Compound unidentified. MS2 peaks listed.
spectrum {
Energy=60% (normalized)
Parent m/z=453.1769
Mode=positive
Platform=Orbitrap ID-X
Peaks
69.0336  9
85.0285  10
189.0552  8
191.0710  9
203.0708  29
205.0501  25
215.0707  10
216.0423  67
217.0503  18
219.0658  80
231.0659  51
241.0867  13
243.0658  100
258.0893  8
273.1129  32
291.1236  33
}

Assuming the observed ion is [M+H]+, M is 453.1769 - 1.0073 = 452.1696 Da.
Formula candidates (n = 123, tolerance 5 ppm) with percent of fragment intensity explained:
C23H24N4O6 +0.1 ppm, 100%
C21H26F2N4O3S +0.6 ppm, 100%
C23H32O5S2 +1.1 ppm, 100%
C22H28O10 +3.0 ppm, 100%
Fragment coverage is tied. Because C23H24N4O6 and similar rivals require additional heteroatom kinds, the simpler C22H28O10 is chosen (+3.0 ppm; RDBE 9).
Going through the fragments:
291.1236 C16H19O5+, loss of an anhydrohexose (C6H10O5)
243.0658 C14H11O4+, loss of C8H18O6
231.0659 C13H11O4+, loss of C9H18O6
219.0658 C12H11O4+, loss of C10H18O6
216.0423 C12H8O4+, loss of C10H21O6
Q: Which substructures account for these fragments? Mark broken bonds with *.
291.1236 *OC(C)(C)C1Cc2c(cc3oc(C)cc(=O)c3c2OC)O1
231.0659 *C1Cc2c(cc3oc(C)cc(=O)c3c2OC)O1
219.0658 *Cc1c(O*)cc2oc(C)cc(=O)c2c1OC
Structure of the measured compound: 5-O-Methylvisammioside, C22H28O10, COc1c2c(cc3oc(C)cc(=O)c13)OC(C(C)(C)OC1OC(CO)C(O)C(O)C1O)C2.
Which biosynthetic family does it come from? Polyketides / Chromanes / Chromones
